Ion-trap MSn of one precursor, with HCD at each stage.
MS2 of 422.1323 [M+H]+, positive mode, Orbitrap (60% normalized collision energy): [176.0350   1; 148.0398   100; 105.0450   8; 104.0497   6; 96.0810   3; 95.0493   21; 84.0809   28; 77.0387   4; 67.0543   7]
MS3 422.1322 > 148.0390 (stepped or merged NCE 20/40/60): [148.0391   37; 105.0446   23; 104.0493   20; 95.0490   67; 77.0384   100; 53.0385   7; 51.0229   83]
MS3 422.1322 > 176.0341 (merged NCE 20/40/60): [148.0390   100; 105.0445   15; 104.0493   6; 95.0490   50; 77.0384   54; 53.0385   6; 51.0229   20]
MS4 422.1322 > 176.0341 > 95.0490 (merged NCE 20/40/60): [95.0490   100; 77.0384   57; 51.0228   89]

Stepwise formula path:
C20H19F3N3O4+ -(C12H13F3N2O2)-> C8H6NO2+
C20H19F3N3O4+ -(C11H13F3N2O)-> C9H6NO3+
Question: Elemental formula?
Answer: C20H18F3N3O4
Question: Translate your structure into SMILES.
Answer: N1(C(=O)Cn2c(=O)oc3ccccc32)CCC(COc2cccc(C(F)(F)F)n2)C1
